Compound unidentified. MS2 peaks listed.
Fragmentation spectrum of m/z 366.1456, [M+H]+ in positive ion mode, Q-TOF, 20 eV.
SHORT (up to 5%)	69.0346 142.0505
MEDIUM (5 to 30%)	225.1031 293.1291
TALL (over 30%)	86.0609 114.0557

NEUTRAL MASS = 365.1376
FORMULA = C20H19N3O4
RDBE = 13
SMILES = c1(COc2ccc(-c3noc(C4CCC(C(N)=O)O4)n3)cc2)ccccc1
